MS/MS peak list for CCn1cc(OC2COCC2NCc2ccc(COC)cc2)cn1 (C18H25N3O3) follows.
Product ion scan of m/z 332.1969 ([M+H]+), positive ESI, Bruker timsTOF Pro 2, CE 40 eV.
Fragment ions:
strong (>30%): 91.0544 [C7H7+] 105.0701 [C8H9+] 135.0806 [C9H11O+]
medium (5-30%): 77.0387 [C6H5+] 79.0544 [C6H7+] 103.0544 [C8H7+] 119.0493 [C8H7O+] 120.0567 [C6H6N3+]
CCS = 183.9
